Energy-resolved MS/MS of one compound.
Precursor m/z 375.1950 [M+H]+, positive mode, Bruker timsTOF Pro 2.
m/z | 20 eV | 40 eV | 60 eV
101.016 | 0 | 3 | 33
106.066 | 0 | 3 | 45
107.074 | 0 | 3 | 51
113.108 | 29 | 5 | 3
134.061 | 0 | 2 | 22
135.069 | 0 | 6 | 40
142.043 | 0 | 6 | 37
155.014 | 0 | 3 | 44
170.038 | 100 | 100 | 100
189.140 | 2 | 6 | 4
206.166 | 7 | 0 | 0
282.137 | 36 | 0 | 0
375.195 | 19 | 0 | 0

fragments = 282.137 C14H21ClN3O+, 170.038 C8H9ClNO+, 142.043 C7H9ClN+, 134.061 C8H8NO+, 113.108 C6H13N2+, 107.074 C7H9N+, 106.066 C7H8N+
formula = C20H27ClN4O
smiles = c1nc(OC)c(Cl)cc1C(C)NC1CCN(CCc2ccncc2)CC1
